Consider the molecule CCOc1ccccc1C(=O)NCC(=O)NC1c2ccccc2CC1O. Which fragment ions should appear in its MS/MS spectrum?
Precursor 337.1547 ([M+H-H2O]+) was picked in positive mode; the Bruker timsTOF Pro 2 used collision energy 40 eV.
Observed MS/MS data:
peak 121.0653 I=100; peak 121.0289 I=71; peak 149.0603 I=46; peak 131.0497 I=25; peak 133.0652 I=15; peak 93.0705 I=11; peak 103.0548 I=10; peak 91.0548 I=7; peak 93.0343 I=7; peak 77.0395 I=4; peak 105.0704 I=4; peak 115.0548 I=4; peak 132.0811 I=2
